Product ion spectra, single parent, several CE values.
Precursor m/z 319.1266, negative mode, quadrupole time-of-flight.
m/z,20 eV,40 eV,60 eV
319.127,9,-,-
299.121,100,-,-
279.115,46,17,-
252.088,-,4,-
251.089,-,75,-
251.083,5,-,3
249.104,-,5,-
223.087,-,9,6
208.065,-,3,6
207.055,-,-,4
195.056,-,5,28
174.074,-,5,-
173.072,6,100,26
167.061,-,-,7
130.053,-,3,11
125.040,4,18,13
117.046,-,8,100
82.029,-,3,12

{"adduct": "[M-H]-", "fragments": "299.121 C17H16FN2O2-, 279.115 C17H15N2O2-, 195.056 C12H7N2O-, 173.072 C10H9N2O-, 130.053 C8H6N2-, 82.029 C4H4NO-", "formula": "C17H18F2N2O2", "smiles": "Cc1coc(-c2cccc(NC(=O)CC3CCCC3(F)F)c2)n1"}
